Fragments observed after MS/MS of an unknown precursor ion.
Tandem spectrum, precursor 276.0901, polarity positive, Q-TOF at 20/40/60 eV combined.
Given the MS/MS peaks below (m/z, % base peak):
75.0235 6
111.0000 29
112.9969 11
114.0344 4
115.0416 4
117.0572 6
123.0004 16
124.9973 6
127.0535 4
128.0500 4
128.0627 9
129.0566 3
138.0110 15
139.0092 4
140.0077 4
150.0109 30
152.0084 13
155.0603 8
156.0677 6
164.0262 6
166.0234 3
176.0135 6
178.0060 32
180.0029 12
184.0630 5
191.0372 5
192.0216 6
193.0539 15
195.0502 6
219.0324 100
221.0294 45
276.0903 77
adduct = [M+H]+
formula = C14H14ClN3O
smiles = c1(-n2cc(C(=O)NC3CC3)c(C)n2)ccc(Cl)cc1
